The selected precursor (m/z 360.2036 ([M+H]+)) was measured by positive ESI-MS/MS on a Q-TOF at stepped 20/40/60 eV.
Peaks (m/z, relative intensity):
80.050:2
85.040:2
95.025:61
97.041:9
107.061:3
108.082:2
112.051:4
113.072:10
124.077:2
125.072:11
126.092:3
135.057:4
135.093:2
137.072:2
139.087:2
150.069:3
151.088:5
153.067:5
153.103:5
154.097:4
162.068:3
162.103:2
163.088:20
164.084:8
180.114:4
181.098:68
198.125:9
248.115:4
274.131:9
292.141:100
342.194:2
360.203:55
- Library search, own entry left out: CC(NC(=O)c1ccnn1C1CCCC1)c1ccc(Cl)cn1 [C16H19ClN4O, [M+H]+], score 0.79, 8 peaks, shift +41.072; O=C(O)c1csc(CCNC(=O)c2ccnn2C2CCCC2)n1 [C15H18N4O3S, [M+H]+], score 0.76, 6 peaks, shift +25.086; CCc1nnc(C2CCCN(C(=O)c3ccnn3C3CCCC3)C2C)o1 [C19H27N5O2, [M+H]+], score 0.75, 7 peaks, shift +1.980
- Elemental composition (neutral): C18H25N5O3
- What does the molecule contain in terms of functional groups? amide; pyrazole
- Inferred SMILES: CCn1cc(OC2COCC2NC(=O)c2ccnn2CC2CCC2)cn1
- Name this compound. 1-(cyclobutylmethyl)-N-[(3S,4S)-4-[(1-ethyl-1H-pyrazol-4-yl)oxy]oxolan-3-yl]-1H-pyrazole-5-carboxamide
